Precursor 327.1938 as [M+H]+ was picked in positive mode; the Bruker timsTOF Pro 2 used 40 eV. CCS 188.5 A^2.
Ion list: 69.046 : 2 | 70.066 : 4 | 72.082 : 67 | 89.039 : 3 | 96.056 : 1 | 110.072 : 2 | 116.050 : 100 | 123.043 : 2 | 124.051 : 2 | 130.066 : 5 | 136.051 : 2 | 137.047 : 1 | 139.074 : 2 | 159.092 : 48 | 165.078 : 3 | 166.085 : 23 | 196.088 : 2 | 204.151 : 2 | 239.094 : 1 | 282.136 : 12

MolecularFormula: C17H22N6O. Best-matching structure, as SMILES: CN(C)CCN(Cc1ccc(C#N)cc1)C(=O)Nc1cnn(C)c1.
